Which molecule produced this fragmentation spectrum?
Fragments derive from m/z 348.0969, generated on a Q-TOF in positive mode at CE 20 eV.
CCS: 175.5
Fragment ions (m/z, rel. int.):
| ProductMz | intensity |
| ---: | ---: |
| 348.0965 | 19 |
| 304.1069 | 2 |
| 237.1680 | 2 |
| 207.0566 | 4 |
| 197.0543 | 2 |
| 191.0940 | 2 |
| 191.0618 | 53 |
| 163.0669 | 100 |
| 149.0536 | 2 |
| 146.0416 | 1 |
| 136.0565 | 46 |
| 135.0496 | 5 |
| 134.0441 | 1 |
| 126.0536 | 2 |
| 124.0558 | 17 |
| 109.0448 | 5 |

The [M+H]+ assignment implies a neutral mass of 348.0969 - 1.0073 = 347.0896 Da.
Of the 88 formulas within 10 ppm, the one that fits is C14H13F4N3O3 (+0.9 ppm, RDBE 8).
Major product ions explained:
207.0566 C10H8FN2O2+, loss of C4H6F3NO
191.0618 C10H8FN2O+, loss of C4H6F3NO2
163.0669 C9H8FN2+, loss of C5H6F3NO3
136.0565 C5H8F2NO+, loss of C9H6F2N2O2
135.0496 C5H7F2NO+, loss of C9H7F2N2O2
109.0448 C7H6F+, loss of C7H8F3N3O3; fluorobenzyl
Identified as CN(CC(F)(F)F)C(=O)Cn1c(Cc2ccc(F)cc2)noc1=O (molecular formula C14H13F4N3O3).
